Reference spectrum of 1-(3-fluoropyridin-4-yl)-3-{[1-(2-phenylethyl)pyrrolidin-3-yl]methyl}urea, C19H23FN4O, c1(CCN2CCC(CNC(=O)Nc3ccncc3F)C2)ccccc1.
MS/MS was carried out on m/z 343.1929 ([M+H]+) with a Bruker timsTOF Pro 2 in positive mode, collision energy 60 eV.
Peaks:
strong (>30%): 105.070 [C8H9+]
medium (5-30%): 77.039 [C6H5+] 79.055 103.054 [C8H7+] 113.051 [C5H6FN2+] 139.030 [C6H4FN2O+]
weak (<5%): 139.087 [C7H11N2O+]
CCS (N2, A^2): 179.7
